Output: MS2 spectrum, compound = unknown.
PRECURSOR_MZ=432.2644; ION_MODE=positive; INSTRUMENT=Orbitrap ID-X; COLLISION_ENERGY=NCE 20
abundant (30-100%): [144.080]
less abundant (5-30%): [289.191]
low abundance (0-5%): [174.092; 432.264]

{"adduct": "[M+H]+", "formula": "C27H33N3O2", "groups": "amide, lactam, benzene ring, indole", "smiles": "CC(C)CCNC(=O)C1(C)CCc2ccccc2C(=O)N1CCc1c[nH]c2ccccc12"}
